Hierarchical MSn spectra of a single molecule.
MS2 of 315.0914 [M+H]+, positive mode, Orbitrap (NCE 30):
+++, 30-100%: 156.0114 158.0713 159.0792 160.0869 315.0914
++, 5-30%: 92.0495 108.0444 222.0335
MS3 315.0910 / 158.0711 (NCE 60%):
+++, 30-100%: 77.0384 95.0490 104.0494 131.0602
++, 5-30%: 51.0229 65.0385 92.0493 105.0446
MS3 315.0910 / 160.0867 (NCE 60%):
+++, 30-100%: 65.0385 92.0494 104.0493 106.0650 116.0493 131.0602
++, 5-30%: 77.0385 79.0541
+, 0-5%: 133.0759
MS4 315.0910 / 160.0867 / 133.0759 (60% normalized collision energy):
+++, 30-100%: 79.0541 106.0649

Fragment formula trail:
C15H15N4O2S+, minus C6H7NO2S gives C9H8N3+
C15H15N4O2S+, minus C6H5NO2S gives C9H10N3+, minus CHN gives C8H9N2+
What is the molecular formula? C15H14N4O2S
Compound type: Azoles / Pyrazoles
What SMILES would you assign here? Nc1ccc(S(=O)(=O)Nc2ccnn2-c2ccccc2)cc1
Name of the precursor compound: sulfaphenazole
